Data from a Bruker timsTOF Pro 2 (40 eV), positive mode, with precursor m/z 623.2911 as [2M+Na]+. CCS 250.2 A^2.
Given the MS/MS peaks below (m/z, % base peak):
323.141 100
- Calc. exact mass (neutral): 300.1508
- Formula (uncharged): C14H24N2O3S
